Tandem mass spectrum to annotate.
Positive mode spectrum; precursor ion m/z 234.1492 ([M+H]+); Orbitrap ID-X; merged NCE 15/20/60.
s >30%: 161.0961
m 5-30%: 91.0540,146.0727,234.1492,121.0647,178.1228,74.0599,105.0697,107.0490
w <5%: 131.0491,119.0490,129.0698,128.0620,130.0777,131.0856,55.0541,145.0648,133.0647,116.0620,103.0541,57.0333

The [M+H]+ assignment implies a neutral mass of 234.1492 - 1.0073 = 233.1419 Da.
3 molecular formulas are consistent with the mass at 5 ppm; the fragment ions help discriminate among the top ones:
C7H19N7S -1.5 ppm, 1%
C14H19NO2 +1.5 ppm, 100%
C11H20FNO3 -3.4 ppm, 4%
Best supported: C14H19NO2, mass error +1.5 ppm, RDBE 6.
Working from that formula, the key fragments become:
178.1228 C11H16NO+, loss of C3H4O
161.0961 C11H13O+, loss of C3H7NO
146.0727 C10H10O+, loss of C4H10NO
121.0647 C8H9O+, loss of C6H11NO
91.0540 C7H7+, loss of C7H13NO2; benzyl/tropylium
Assign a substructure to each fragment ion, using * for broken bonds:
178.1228 *NC1CCc2cccc(OC)c2C1
161.0961 *C1CCc2cccc(OC)c2C1
146.0727 *Oc1cccc2c1CC(*)CC2
The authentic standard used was 8-M-PDOT, C14H19NO2, SMILES CCC(=O)NC1CCc2cccc(OC)c2C1.
What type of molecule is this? Benzenoids > Tetralins
